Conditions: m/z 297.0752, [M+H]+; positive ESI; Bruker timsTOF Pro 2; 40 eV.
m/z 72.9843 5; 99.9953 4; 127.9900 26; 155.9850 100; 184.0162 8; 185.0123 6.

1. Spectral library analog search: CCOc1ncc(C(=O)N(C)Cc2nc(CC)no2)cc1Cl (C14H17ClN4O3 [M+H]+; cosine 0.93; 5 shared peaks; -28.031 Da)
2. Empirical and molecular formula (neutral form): C12H13ClN4O3
3. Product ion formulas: 185.0123 C7H6ClN2O2+, 184.0162 C8H7ClNO2+, 155.9850 C6H3ClNO2+, 127.9900 C5H3ClNO+, 99.9953 C4H3ClN+
4. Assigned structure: c1(OCC)ncc(C(=O)NCc2noc(C)n2)cc1Cl
5. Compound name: 5-chloro-6-ethoxy-N-[(5-methyl-1,2,4-oxadiazol-3-yl)methyl]pyridine-3-carboxamide
